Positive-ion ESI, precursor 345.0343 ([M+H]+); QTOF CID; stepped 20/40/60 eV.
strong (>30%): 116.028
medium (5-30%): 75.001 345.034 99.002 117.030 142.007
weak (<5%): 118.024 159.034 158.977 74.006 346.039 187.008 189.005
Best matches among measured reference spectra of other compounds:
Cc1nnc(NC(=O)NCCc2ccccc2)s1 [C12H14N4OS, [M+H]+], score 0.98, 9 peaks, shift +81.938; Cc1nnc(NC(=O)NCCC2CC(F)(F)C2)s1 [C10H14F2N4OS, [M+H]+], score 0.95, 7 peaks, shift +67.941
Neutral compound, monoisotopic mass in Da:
344.0265
What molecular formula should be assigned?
C13H14Cl2N4OS
Identify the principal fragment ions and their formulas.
142.007 C4H4N3OS+; 116.028 C3H6N3S+; 99.002 C3H3N2S+
What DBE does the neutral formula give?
8
Best-matching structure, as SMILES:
Clc1cc(C(C)(C)NC(=O)Nc2nnc(C)s2)ccc1Cl
